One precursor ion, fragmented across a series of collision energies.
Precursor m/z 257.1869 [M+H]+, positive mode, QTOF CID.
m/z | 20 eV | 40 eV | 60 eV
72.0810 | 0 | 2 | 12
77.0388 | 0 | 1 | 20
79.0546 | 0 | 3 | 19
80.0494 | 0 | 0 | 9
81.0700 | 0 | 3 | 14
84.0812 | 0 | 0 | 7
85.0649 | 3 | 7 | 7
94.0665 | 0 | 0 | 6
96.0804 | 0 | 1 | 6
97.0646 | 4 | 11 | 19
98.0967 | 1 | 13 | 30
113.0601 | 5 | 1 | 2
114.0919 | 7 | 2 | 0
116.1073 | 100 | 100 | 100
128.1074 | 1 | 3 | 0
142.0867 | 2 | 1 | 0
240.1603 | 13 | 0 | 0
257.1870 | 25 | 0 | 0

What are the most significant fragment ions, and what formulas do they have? 240.1603 C13H22NO3+; 116.1073 C6H14NO+; 98.0967 C6H12N+; 97.0646 C6H9O+; 81.0700 C6H9+; 79.0546 C6H7+; 77.0388 C6H5+; 72.0810 C4H10N+
MolecularFormula: C13H24N2O3
Enter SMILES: CC1(C)CN(C(=O)C2(CN)CCOCC2)CCO1
Compound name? 1-[4-(2,2-dimethylmorpholine-4-carbonyl)oxan-4-yl]methanamine
